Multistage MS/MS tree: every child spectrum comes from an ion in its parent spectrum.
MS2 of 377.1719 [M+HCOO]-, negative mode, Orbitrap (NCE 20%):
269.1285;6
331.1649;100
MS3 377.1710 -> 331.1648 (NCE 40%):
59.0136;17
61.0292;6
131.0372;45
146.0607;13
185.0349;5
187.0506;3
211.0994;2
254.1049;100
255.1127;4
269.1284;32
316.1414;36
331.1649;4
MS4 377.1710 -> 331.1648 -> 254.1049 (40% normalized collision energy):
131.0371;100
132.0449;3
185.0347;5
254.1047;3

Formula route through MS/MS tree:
C19H25N2O6- -(CH2O2)-> C18H23N2O4- -(C3H9O2)-> C15H14N2O2-
Elemental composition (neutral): C18H24N2O4. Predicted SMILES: COc1ccc2cc(C(=O)NCC3(OCCO)CCCC3)[nH]c2c1.
